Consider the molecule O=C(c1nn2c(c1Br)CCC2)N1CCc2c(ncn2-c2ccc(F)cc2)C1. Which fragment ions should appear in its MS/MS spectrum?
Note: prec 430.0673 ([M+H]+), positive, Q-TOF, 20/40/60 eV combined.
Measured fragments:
MAJOR (> 30 %): 430.0682 [C19H18BrFN5O+] 212.9664 [C7H6BrN2O+] 201.0830 [C12H10FN2+]. MODERATE (5–30 %): 200.0755 [C12H9FN2+] 189.0825 [C11H10FN2+] 184.0566 [C12H7FN+] 174.0719 [C11H9FN+]. MINOR (≤ 5 %): 147.0607.
